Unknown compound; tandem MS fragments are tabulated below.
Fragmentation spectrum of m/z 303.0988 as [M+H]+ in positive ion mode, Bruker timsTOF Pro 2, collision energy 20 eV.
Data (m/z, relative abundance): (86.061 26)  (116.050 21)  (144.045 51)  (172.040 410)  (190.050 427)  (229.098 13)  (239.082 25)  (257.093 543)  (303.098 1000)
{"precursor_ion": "C15H15N2O5+", "fragments": "257.093 C14H13N2O3+, 172.040 C10H6NO2+, 144.045 C9H6NO+", "formula": "C15H14N2O5", "smiles": "O=C(NC1CCOC1C(=O)O)c1cc(O)nc2ccccc12"}
